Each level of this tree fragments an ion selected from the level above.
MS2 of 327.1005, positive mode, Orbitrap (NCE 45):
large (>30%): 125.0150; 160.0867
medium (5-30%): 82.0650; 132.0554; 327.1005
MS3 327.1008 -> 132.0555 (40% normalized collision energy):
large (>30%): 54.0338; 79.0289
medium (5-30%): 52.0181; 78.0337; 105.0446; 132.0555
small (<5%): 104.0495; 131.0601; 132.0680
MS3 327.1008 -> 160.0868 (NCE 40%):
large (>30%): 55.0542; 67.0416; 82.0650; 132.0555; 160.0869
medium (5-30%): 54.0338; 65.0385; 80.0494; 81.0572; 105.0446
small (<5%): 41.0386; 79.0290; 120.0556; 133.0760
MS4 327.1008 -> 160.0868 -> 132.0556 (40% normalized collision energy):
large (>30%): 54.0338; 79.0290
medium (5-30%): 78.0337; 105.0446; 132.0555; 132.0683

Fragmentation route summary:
C17H16ClN4O+ -(C10H10ClNO)-> C7H6N3+
C17H16ClN4O+ -(C8H6ClNO)-> C9H10N3+ -(C2H4)-> C7H6N3+
- Which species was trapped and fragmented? [M+H]+
- Anyone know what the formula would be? C17H15ClN4O
- SMILES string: O=C(NCc1ccc(Cl)cc1)c1ccc2nc(C3CC3)cn2n1
- What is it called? N-[(4-chlorophenyl)methyl]-2-cyclopropylimidazo[1,2-b]pyridazine-6-carboxamide
